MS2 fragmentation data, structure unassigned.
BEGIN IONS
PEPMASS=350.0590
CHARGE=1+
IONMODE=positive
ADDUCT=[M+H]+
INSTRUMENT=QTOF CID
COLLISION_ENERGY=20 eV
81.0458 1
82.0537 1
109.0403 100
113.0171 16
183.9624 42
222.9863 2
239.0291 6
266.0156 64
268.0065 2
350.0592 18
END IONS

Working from [M+H]+: M = 350.0590 - 1.0073 = 349.0517 Da.
Mass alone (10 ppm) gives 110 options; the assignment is C13H12ClN7OS, error +1.3 ppm, RDBE 11.
Explaining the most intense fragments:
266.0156 C11H9ClN3OS+, loss of C2H4N4
183.9624 C7H3ClNOS+, loss of C6H10N6
109.0403 C5H5N2O+, loss of C8H8ClN5S
Product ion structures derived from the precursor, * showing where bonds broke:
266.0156 *Sc1ccc(Cl)cc1NC(=O)c1ccnn1C
183.9624 *Sc1ccc(Cl)cc1NC(*)=O
109.0403 *C(=O)c1ccnn1C
Name: N-{5-chloro-2-[(1-methyl-1H-1,2,3,4-tetrazol-5-yl)sulfanyl]phenyl}-1-methyl-1H-pyrazole-5-carboxamide; Formula: C13H12ClN7OS; SMILES: c1cnn(C)c1C(=O)Nc1cc(Cl)ccc1Sc1nnnn1C
